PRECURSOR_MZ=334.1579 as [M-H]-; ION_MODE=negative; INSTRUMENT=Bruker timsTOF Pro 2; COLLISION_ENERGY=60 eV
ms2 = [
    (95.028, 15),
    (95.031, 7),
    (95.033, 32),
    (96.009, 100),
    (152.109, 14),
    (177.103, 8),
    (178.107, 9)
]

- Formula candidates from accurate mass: C10H22FN9OS (-0.1 ppm), C17H22FN3O3 (+2.0 ppm), C10H19F2N9O2 (+6.6 ppm), C13H18FN9O (+10.0 ppm); 36 CHNOPSFCl formulas within 10 ppm
- Give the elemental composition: C17H22FN3O3
- Elemental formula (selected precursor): C17H21FN3O3-
- Note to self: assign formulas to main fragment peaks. 177.103 C10H13N2O-, 96.009 C4H2NO2-, 95.031 C6H4F-
- Groups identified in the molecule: amide; benzene ring; aryl fluoride
- Assigned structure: NC(=O)CC(NC(=O)c1ccccc1F)C(=O)NC1CCCCC1
